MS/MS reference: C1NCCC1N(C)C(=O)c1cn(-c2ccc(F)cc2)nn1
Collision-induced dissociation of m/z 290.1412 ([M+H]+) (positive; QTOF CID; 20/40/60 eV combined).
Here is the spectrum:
<pre>
95.030 ... 220 C6H4F+
99.056 ... 185 C4H7N2O+
107.029 ... 183
134.041 ... 344
162.036 ... 745
164.052 ... 1000
234.105 ... 200
290.142 ... 563 C14H17FN5O+
</pre>
CCS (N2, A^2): 173.1
